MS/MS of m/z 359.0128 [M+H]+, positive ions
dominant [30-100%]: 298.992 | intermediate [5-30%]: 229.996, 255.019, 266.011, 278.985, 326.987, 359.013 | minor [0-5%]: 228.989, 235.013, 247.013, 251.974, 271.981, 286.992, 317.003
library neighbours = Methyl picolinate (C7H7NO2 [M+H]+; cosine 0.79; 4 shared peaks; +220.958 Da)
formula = C14H9F3N2O2S2
fragments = 326.987 C13H6F3N2OS2+, 298.992 C12H6F3N2S2+, 278.985 C12H5F2N2S2+, 271.981 C11H5F3NS2+, 229.996 C11H6N2S2+
neutral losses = CH4O (methanol) to 326.987
groups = ester; methoxy; nitrile; thioether; pyridine; thiophene; trifluoromethyl
smiles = COC(=O)c1cc(C(F)(F)F)nc(SCc2cccs2)c1C#N
instrument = Orbitrap ID-X
collision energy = merged NCE 20/30/60
